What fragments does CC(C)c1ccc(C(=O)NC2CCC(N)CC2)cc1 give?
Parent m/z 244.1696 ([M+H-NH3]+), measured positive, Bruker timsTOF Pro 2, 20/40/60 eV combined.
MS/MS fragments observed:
major: m/z 244.170 / 147.081 / 164.108
moderate: m/z 91.054 / 79.055 / 81.070 / 77.039 / 119.086
minor: m/z 122.061 / 104.062 / 105.034 / 117.071 / 103.055
Collision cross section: 162.3
